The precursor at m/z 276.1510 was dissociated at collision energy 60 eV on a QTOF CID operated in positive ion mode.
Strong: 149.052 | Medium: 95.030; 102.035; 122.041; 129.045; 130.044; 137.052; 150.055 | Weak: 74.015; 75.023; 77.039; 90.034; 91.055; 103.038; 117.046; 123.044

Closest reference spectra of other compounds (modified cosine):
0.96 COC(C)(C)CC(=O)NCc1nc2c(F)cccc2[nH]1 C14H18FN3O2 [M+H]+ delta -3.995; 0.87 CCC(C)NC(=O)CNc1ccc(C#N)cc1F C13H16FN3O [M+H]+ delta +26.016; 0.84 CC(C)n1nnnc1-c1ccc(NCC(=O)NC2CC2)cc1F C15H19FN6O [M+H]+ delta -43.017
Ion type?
[M+H]+
Formula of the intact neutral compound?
C15H18FN3O
What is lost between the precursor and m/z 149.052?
C7H13NO
SMILES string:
O=C(CCCC1CC1)NCc1nc2c(F)cccc2[nH]1
